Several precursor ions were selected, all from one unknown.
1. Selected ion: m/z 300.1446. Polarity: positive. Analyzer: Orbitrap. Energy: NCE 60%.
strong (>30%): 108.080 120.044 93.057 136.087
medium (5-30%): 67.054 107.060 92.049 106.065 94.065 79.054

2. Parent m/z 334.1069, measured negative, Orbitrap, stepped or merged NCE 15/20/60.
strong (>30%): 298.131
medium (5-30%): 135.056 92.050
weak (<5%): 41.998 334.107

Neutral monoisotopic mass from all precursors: 299.1373 from 300.1446 as [M+H]+, 299.1375 from 334.1069 as [M+Cl]-.
formula: C15H17N5O2
fragments: from the [M+H]+ precursor, 136.087 C7H10N3+, 120.044 C7H6NO+, 107.060 C6H7N2+, 93.057 C6H7N+, 67.054 C5H7+
smiles: Cn1nnc2c1CC(C(=O)Nc1ccc(C(N)=O)cc1)CC2
